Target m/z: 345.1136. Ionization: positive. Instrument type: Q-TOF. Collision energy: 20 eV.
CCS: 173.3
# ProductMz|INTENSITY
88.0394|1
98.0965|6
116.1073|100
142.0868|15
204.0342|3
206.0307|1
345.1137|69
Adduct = [M+H]+
Neutral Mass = 344.1058
Formula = C16H22Cl2N2O2
Fragments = 142.0868 C7H12NO2+; 116.1073 C6H14NO+; 98.0965 C6H12N+
Groups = alcohol; urea; benzene ring; piperidine; aryl chloride
Smiles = O=C(NCCCc1ccc(Cl)cc1Cl)N1CCCC(CO)C1
Name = N-[3-(2,4-dichlorophenyl)propyl]-3-(hydroxymethyl)piperidine-1-carboxamide
